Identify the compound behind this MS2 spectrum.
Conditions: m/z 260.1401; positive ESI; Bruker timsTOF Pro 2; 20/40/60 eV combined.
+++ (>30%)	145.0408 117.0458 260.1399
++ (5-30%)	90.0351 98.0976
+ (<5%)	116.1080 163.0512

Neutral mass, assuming [M+H]+: 260.1401 - 1.0073 = 259.1328 Da.
My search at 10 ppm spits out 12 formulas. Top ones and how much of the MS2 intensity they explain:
C6H19ClFN7O +1.8 ppm, 59%
C14H17N3O2 +2.9 ppm, 100%
C9H18ClN7 +6.2 ppm, 63%
C7H14FN9O +8.8 ppm, 73%
We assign C14H17N3O2, which fits the MS/MS peaks best (+2.9 ppm; RDBE = 8).
The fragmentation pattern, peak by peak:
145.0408 C8H5N2O+, loss of C6H13NO
117.0458 C7H5N2+, loss of C7H13NO2
116.1080 C6H14NO+, loss of C8H4N2O
98.0976 C6H12N+, loss of C8H6N2O2
Conclusion: 2-methyl-1-{1H-pyrrolo[2,3-b]pyridine-2-carbonyl}piperidin-3-ol, C14H17N3O2, CC1C(O)CCCN1C(=O)c1cc2cccnc2[nH]1.
